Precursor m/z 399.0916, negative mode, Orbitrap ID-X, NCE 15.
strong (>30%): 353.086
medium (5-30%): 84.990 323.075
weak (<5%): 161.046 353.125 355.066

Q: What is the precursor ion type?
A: [M+HCOO]-
Q: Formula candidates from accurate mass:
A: C15H13F3N4O3 (-1.6 ppm), C9H21ClF2N4O4S (-1.7 ppm), C13H13ClF2N8 (+4.0 ppm), C14H20F2O6S (-4.1 ppm); 61 CHNOPSFCl formulas within 5 ppm
Q: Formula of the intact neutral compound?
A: C15H13F3N4O3
Q: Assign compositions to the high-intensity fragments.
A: 353.086 C15H12F3N4O3-; 323.075 C14H10F3N4O2-; 84.990 CF3O-
Q: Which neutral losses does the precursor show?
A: CH2O2 (formic acid from the adduct) to 353.086
Q: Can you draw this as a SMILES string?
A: Cc1noc2ncnc(NC(CO)c3ccccc3OC(F)(F)F)c12
